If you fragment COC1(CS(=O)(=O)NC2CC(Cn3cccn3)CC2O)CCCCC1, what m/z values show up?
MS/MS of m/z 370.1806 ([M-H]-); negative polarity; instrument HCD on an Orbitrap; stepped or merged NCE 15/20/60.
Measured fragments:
w (0-5%): [61.970 [NOS-], 88.994 [C2H3NOS-], 135.056 [C7H7N2O-], 174.059 [C7H12NO2S-], 334.123]
m (5-30%): [67.030 [C3H3N2-], 78.973 [HNO2S-], 244.076 [C9H14N3O3S-], 370.180 [C17H28N3O4S-]]
s (30-100%): [63.962 [O2S-], 338.154 [C16H24N3O3S-]]
